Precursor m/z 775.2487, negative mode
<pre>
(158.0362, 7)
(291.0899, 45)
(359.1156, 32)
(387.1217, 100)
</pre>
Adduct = [2M-H]-
Formula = C20H16N6O3
Fragments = 387.1217 C20H15N6O3-
Smiles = Cc1ccc(C(=O)Nc2cccc(-n3cnnn3)c2)cc1NC(=O)c1ccco1
Instrument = Bruker timsTOF Pro 2
Collision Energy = 20/40/60 eV combined
Ccs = 269.2
